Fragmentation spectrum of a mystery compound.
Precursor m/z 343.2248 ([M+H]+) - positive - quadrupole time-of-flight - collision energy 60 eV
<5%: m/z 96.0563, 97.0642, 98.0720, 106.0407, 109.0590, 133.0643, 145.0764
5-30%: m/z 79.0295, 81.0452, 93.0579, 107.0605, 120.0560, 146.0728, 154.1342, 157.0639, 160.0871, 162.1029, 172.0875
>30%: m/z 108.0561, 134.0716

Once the [M+H]+ adduct is accounted for, M = 343.2248 - 1.0073 = 342.2175 Da.
At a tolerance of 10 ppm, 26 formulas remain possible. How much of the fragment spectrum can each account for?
C15H27FN6O2 -1.3 ppm, 93%
C18H26N6O +2.1 ppm, 98%
C16H31N4O2P -2.7 ppm, 92%
C18H31FN2OS +10.0 ppm, 92%
On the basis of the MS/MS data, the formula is C18H26N6O (+2.1 ppm; 9 rings and double bonds).
Candidate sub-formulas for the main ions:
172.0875 C10H10N3+, loss of C8H17N3O
162.1029 C9H12N3+, loss of C9H15N3O
154.1342 C8H16N3+, loss of C10H11N3O
134.0716 C7H8N3+, loss of C11H19N3O
108.0561 C5H6N3+, loss of C13H21N3O
107.0605 C6H7N2+, loss of C12H20N4O
93.0579 C6H7N+, loss of C12H20N5O
81.0452 C4H5N2+, loss of C14H22N4O
79.0295 C4H3N2+, loss of C14H24N4O
Spectrum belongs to N-[3-(2,2-dimethylpropyl)-1H-pyrazol-5-yl]-1-(pyrazin-2-yl)piperidine-4-carboxamide (C18H26N6O); structure given as CC(C)(C)Cc1cc(NC(=O)C2CCN(c3cnccn3)CC2)[nH]n1.
